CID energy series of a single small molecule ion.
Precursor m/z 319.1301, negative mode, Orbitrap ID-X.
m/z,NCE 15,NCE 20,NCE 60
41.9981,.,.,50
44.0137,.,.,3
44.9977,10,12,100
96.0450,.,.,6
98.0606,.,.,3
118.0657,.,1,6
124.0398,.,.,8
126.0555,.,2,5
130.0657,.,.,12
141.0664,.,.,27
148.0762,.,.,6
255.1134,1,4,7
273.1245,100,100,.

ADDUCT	[M+HCOO]-
FRAGMENTS	273.1245 C15H17N2O3-, 141.0664 C6H9N2O2-, 130.0657 C9H8N-, 41.9981 CNO-
FORMULA	C15H18N2O3
SMILES	O=C1CC(C(=O)NC2c3ccccc3CC2O)CCN1
